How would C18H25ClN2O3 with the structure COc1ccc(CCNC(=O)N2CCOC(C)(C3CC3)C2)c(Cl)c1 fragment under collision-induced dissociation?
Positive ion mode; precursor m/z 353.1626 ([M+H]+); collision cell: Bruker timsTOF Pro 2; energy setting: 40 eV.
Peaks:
142.123: 1000 [C8H16NO+]
169.042: 570 [C9H10ClO+]
82.066: 134 [C5H8N+]
97.089: 130 [C6H11N+]
98.097: 129 [C6H12N+]
96.081: 121 [C6H10N+]
81.071: 116 [C6H9+]
124.113: 104 [C8H14N+]
CCS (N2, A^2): 181.1
